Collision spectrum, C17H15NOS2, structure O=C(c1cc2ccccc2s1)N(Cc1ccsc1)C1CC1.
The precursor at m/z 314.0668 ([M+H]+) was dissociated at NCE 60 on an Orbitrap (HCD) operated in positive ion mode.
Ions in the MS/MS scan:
89.0383;0.03 97.0104;1.00[C5H5S+] 133.0106;0.05[C8H5S+] 151.0212;0.03[C8H7OS+] 161.0056;0.29[C9H5OS+]
